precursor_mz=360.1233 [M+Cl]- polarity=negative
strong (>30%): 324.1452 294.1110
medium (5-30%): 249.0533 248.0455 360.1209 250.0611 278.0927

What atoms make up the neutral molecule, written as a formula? C17H19N5O2
What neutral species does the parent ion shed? ClH (hydrogen chloride) to 324.1452
Assign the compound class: Isoquinoline quinones
functional_groups: ketone; primary amine; aniline nitrogen; benzene ring; pyridine
Structure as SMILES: NCCNc1ccc(NCCN)c2c1C(=O)c1ccncc1C2=O
Which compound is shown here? Pixantrone
Which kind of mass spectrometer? Orbitrap ID-X, MSn scans merged into one pseudo-MS2
Energy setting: stepped or merged NCE 15/20/40/60
